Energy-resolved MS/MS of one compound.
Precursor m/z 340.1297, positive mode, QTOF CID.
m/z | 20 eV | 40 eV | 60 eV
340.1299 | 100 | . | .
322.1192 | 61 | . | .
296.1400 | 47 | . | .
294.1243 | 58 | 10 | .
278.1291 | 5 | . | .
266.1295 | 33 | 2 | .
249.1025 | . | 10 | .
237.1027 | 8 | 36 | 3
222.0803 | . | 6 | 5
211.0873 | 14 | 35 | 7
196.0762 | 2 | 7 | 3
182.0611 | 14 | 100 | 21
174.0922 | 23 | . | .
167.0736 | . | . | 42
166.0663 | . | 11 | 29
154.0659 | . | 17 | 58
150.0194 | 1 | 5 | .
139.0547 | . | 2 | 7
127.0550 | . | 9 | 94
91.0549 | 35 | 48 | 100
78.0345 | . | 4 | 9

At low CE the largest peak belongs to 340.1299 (C18H18N3O4+); by high CE, 91.0549 (C7H7+) is largest.
Anyone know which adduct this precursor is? [M+H]+
Assign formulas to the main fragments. 322.1192 C18H16N3O3+, 296.1400 C17H18N3O2+, 294.1243 C17H16N3O2+, 266.1295 C16H16N3O+, 174.0922 C11H12NO+, 154.0659 C11H8N+, 127.0550 C10H7+, 91.0549 C7H7+
Chemical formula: C18H17N3O4
Annotation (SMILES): O=C(NC1CCN(Cc2ccccc2)C1=O)c1ccc(C(=O)O)nc1
